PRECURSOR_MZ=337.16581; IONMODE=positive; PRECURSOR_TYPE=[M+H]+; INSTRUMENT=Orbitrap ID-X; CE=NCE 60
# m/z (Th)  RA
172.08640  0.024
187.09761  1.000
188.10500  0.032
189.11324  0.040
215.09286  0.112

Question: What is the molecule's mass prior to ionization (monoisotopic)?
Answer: 336.1586
Question: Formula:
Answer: C19H20N4O2
Question: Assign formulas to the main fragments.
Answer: 215.09286 C11H11N4O+, 189.11324 C10H13N4+, 188.10500 C10H12N4+, 187.09761 C10H11N4+
Question: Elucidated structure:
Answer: CCOc1ccccc1C(=O)NCc1cc(-c2ccncc2)nn1C
